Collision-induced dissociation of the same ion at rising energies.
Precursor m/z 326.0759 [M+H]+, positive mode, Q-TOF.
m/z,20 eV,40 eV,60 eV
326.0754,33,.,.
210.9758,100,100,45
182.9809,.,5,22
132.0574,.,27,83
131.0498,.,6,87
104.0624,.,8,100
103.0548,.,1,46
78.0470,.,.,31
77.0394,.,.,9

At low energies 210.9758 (C9H8BrO+) dominates the spectrum; 104.0624 (C8H8+) does so at high energies.
Fragments: 210.9758 C9H8BrO+, 182.9809 C8H8Br+, 132.0574 C9H8O+, 131.0498 C9H7O+, 104.0624 C8H8+, 103.0548 C8H7+, 78.0470 C6H6+
Formula: C15H20BrNO2
Smiles: OC1CCC(NCc2cc(Br)cc3c2OCC3)CC1
